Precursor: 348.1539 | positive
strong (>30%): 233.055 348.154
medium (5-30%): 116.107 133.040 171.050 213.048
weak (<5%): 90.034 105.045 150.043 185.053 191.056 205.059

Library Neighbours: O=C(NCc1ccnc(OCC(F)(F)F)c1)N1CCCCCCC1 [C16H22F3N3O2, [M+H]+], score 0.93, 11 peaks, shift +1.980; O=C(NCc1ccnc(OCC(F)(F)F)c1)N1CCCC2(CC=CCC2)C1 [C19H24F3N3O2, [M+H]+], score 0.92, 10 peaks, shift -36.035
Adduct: [M+H]+
Formula: C15H20F3N3O3
Smiles: CCC1CN(C(=O)NCc2ccnc(OCC(F)(F)F)c2)CCO1
Name: 2-ethyl-N-{[2-(2,2,2-trifluoroethoxy)pyridin-4-yl]methyl}morpholine-4-carboxamide
Instrument: Bruker timsTOF Pro 2
Collision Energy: stepped 20/40/60 eV
Ccs: 183.2
